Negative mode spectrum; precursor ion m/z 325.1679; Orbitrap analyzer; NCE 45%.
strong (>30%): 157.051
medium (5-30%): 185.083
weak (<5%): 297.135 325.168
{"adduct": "[M-H]-", "formula": "C18H22N4O2", "smiles": "C1(CCC(=O)Nc2nc3cc(C#N)ccc3n2CC)CCOCC1"}
